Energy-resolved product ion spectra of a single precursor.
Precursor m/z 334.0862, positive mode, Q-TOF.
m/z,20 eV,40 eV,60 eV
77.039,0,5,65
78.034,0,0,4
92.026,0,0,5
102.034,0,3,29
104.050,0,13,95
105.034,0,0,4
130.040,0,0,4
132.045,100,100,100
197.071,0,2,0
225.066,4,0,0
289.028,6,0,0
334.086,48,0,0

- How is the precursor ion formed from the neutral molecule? [M+H]+
- Interpreted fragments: 132.045 C8H6NO+; 104.050 C7H6N+; 102.034 C7H4N+; 77.039 C6H5+
- Candidate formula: C15H15N3O4S
- Structure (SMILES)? CN(C)S(=O)(=O)c1ccc(=O)n(Cc2nc3ccccc3o2)c1
